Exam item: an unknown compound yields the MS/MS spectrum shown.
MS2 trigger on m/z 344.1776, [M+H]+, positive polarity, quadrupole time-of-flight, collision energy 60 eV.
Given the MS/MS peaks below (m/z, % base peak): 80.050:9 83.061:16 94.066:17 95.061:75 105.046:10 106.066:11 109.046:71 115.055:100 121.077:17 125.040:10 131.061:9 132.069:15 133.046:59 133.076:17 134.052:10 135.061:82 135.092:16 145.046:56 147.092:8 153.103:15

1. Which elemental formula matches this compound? C19H22FN3O2
2. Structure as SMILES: Cn1cc(C2CN(C(=O)CC=Cc3ccccc3F)CC2CO)cn1
